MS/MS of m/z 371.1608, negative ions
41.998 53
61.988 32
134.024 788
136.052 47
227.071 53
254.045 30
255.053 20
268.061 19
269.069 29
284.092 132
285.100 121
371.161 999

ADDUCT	[M-H]-
CANDIDATE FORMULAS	C16H28F3O4P (+0.9 ppm), C20H24N2O5 (-1.2 ppm), C15H24F4N2O4 (+2.3 ppm), C21H25FN2OS (+2.5 ppm), C21H20N6O (-4.8 ppm); 36 CHNOPSFCl formulas within 5 ppm
FORMULA	C20H24N2O5
PRECURSOR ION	C20H23N2O5-
FRAGMENTS	285.100 C16H15NO4-; 284.092 C16H14NO4-; 136.052 C8H8O2-; 134.024 C7H4NO2-; 41.998 CNO-
SMILES	COc1cc(C(=O)Nc2cccc(OCC(=O)N(C)C)c2)cc(OC)c1C
INSTRUMENT	Orbitrap ID-X
COLLISION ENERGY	stepped or merged NCE 20/45/60
